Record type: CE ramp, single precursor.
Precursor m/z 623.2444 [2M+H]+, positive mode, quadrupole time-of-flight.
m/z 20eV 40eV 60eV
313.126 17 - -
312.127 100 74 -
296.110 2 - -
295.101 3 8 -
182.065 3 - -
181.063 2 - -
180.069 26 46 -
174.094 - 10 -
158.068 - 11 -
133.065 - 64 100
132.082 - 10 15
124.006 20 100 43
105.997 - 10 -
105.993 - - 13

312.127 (C15H22NO4S+) dominates at low energy and 133.065 (C9H9O+) at high energy.
Question: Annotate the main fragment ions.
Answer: 312.127 C15H22NO4S+; 180.069 C6H14NO3S+; 133.065 C9H9O+; 132.082 C9H10N+; 124.006 C2H6NO3S+; 105.997 C2H4NO2S+
Question: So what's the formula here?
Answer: C15H21NO4S
Question: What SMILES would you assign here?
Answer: c12ccccc1C(NC(=O)CS(=O)(=O)C(C)(C)C)C(O)C2
